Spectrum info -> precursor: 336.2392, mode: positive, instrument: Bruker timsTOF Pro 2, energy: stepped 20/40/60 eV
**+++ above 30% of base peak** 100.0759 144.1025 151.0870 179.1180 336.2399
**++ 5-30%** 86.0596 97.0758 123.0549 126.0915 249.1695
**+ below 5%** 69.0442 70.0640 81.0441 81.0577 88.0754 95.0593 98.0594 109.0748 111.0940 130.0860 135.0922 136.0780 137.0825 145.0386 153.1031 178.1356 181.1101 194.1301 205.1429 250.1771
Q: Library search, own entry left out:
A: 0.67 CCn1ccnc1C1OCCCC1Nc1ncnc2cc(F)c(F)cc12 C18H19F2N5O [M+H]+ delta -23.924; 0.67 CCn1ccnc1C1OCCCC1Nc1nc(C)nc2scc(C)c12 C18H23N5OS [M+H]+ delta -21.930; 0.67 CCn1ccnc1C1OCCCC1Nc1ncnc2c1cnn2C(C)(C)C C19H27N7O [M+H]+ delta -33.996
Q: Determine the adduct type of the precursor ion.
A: [M+H]+
Q: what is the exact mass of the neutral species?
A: 335.2321
Q: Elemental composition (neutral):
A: C17H29N5O2
Q: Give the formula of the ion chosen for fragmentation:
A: C17H30N5O2+
Q: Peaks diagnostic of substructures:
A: 100.0759 = methylene-morpholinium
Q: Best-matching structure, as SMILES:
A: CC1CC(n2nnc3c2CN(CC(O)CN2CCOCC2)CC3)C1
Q: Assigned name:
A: 1-[3-(3-methylcyclobutyl)-3H,4H,5H,6H,7H-[1,2,3]triazolo[4,5-c]pyridin-5-yl]-3-(morpholin-4-yl)propan-2-ol
